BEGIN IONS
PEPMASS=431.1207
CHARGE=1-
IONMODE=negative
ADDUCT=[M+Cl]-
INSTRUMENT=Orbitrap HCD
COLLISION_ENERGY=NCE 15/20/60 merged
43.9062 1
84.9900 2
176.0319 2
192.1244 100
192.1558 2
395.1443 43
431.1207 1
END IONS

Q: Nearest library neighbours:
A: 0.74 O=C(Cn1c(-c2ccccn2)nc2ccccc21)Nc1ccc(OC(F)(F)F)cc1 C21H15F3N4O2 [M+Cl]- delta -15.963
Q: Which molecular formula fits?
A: C17H19F3N6O2
Q: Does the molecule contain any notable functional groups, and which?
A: tertiary amine; urea; benzene ring; piperazine; pyrimidine; trifluoromethyl
Q: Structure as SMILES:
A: CN1CCN(c2cc(NC(=O)Nc3ccc(OC(F)(F)F)cc3)ncn2)CC1
